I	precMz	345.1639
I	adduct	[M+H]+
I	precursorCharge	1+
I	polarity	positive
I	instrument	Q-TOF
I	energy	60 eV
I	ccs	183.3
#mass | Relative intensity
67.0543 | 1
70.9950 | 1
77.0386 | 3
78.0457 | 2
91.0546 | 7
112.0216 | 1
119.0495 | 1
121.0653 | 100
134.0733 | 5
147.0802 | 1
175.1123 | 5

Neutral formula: C19H24N2O2S. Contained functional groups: amide, methoxy, benzene ring, thiazole. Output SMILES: COc1ccc(C2(C(=O)N(C)Cc3csc(C)n3)CCCC2)cc1.
